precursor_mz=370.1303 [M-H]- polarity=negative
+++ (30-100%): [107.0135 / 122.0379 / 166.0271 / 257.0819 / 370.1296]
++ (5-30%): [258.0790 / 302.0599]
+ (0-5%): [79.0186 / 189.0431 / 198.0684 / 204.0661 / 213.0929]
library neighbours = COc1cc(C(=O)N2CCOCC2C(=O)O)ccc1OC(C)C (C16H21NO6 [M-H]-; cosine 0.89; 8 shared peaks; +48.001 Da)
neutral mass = 371.1369
candidate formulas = C20H21NO6 (+1.9 ppm), C14H23F2NO8 (-4.3 ppm), C14H19F2N7OS (+9.7 ppm); 82 CHNOPSFCl formulas within 10 ppm
formula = C20H21NO6
fragments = 258.0790 C14H12NO4-, 204.0661 C11H10NO3-, 198.0684 C13H10O2-, 189.0431 C10H7NO3-, 122.0379 C7H6O2-
rdbe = 11
name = 4-[4-(benzyloxy)-3-methoxybenzoyl]morpholine-3-carboxylic acid
smiles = COc1cc(C(=O)N2CCOCC2C(=O)O)ccc1OCc1ccccc1
instrument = Bruker timsTOF Pro 2
collision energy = stepped 20/40/60 eV
ccs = 187.7
